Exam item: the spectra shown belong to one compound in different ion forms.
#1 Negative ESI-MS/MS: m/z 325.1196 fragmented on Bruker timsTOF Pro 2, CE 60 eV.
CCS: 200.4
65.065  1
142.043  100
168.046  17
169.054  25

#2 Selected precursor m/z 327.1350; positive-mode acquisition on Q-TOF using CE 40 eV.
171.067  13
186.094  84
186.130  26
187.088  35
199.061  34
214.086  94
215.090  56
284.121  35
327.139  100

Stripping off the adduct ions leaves 326.1269 from 325.1196 as [M-H]-; 326.1277 from 327.1350 as [M+H]+.
What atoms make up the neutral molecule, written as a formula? C18H18N2O4. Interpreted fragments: from the [M-H]- precursor, 169.054 C11H7NO-; 168.046 C11H6NO-. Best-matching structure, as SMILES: COc1ccc(-c2cncc(C(=O)N3CCC(C(=O)O)C3)c2)cc1.
